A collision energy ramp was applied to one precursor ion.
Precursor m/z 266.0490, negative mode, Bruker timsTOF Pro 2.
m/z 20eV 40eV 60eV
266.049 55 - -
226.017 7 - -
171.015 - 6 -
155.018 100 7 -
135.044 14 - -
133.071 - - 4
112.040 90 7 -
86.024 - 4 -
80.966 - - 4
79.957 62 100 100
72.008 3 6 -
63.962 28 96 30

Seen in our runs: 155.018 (C7H7O2S-) tops the low-energy scan, 79.957 (O3S-) tops the high-energy scan.
1. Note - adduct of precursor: [M-H]-
2. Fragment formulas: 155.018 C7H7O2S-, 112.040 C5H6NO2-, 79.957 O3S-, 63.962 O2S-
3. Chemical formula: C12H13NO4S
4. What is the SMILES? C#CCN(CC(=O)O)S(=O)(=O)Cc1ccccc1
5. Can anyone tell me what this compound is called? 2-[N-(prop-2-yn-1-yl)phenylmethanesulfonamido]acetic acid
